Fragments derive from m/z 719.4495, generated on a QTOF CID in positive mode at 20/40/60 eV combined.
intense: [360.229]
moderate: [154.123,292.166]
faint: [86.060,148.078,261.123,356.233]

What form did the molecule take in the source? [2M+H]+
Give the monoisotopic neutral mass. 359.2209
Empirical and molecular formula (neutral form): C20H29N3O3
Main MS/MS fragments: 360.229 C20H30N3O3+; 292.166 C15H22N3O3+; 154.123 C9H16NO+
Structure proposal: CNC(=O)c1cccc(CCNC(=O)C2COCCN2C2CCCC2)c1
